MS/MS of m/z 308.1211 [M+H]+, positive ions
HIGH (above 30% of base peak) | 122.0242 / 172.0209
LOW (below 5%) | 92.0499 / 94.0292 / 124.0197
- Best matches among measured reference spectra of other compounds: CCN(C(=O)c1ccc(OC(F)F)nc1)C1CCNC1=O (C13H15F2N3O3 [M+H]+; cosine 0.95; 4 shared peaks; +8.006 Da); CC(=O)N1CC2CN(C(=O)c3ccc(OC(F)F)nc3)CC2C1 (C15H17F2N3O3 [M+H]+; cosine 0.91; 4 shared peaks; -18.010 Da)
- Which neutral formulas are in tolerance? C15H15F2N3O2 (+1.9 ppm), C12H19ClF5N (+3.9 ppm), C10H15F6N3O (+6.2 ppm); 39 CHNOPSFCl formulas within 10 ppm
- Candidate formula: C15H15F2N3O2
- Exercise: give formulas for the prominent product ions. 172.0209 C7H4F2NO2+; 124.0197 C6H3FNO+; 122.0242 C6H4NO2+; 94.0292 C5H4NO+
- What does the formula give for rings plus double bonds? 9
- Enter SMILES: CCN(Cc1ccccn1)C(=O)c1ccc(OC(F)F)nc1
- Which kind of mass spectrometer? Bruker timsTOF Pro 2
- Which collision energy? 40 eV
- CCS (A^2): 172.1
